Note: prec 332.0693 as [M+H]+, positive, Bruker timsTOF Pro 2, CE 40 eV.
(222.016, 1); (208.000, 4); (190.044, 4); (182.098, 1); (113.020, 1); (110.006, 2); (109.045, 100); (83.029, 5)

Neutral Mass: 331.0613
Candidate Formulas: C16H14FN3S2 (+2.1 ppm), C23H9NO2 (-3.9 ppm), C10H10F5N3O4 (+8.7 ppm); 80 CHNOPSFCl formulas within 10 ppm
Formula: C16H14FN3S2
Fragments: 208.000 C8H6N3S2+; 190.044 C9H8N3S+; 109.045 C7H6F+
Diagnostic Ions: 109.045 = fluorobenzyl
Smiles: Fc1ccc(CSc2nnc(-c3cccs3)n2C2CC2)cc1
